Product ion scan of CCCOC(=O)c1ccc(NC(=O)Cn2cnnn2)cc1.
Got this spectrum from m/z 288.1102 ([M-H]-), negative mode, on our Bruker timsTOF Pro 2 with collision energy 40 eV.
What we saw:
(91.043, 0.84) [C6H5N-]
(135.033, 1.00)
(178.087, 0.51) [C10H12NO2-]
